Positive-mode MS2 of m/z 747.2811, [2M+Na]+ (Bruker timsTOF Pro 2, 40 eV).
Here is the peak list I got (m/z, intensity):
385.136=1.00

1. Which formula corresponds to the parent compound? C19H23FN2O2S
2. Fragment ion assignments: 385.136 C19H23FN2NaO2S+
